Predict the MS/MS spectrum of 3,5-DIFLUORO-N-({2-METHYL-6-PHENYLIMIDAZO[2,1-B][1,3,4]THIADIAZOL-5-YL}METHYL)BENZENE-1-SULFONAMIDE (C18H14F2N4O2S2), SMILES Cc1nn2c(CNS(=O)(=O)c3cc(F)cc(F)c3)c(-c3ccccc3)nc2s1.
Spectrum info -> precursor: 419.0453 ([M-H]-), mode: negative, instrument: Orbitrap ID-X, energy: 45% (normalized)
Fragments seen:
mz, Relative intensity (%)
57.9755, 100
64.9700, 6
113.0209, 40
129.0159, 3
133.0118, 15
159.0275, 2
173.0182, 4
175.0337, 5
176.9830, 82
187.0338, 3
203.9939, 8
214.0449, 66
419.0471, 5
